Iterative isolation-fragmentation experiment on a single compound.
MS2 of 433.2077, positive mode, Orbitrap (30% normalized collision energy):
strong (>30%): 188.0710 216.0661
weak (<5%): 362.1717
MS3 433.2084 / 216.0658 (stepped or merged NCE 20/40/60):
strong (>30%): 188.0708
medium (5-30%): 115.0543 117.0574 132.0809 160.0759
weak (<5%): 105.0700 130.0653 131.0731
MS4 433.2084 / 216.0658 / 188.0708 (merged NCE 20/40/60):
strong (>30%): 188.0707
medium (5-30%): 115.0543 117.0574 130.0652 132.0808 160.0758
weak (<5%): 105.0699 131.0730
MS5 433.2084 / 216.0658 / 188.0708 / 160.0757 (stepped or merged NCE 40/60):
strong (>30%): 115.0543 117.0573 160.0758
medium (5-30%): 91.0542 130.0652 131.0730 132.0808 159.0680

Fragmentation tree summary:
C21H29N4O6+, minus C9H19N3O3 gives C12H10NO3+, minus CO gives C11H10NO2+, minus CO gives C10H10NO+
1. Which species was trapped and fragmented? [M+H]+
2. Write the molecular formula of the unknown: C21H28N4O6
3. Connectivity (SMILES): Cc1c(CC(=O)NCCCCC(NC(=O)C(C)N)C(=O)O)c(=O)oc2cc(N)ccc12
4. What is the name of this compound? D-Ala-Lys-AMCA
